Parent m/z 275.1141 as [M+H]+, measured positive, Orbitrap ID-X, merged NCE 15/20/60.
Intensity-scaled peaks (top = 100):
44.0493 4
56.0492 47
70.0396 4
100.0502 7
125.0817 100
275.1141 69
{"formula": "C13H14N4O3", "smiles": "C1c2nncn2CCN1C(=O)c1cc(OC)ccc1O"}
